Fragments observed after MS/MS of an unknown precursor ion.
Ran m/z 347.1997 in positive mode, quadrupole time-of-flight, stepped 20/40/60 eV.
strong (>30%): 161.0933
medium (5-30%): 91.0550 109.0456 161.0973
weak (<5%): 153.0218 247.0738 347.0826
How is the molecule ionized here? [M+H]+
So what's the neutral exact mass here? 346.1917
State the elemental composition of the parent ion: C17H24FN6O+
Q: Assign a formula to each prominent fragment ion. 109.0456 C7H6F+
Give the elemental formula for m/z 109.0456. C7H6F+
m/z 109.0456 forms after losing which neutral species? C10H18N6O
Signature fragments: 109.0456 = fluorobenzyl
Which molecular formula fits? C17H23FN6O
RDB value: 9
Substructures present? tertiary amine; urea; benzene ring; piperazine; aryl fluoride
Give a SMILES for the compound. CC(NC(=O)N1CCN(Cc2cccc(F)c2)CC1)c1ncnn1C
